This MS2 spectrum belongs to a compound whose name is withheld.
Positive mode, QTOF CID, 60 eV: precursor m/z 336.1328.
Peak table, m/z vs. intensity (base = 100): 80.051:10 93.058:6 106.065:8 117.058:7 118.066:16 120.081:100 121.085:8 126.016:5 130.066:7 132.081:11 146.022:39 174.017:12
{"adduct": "[M+H]+", "formula": "C17H16F3N3O", "smiles": "O=C(c1cnccc1C(F)(F)F)N1CCC(c2ccncc2)CC1"}
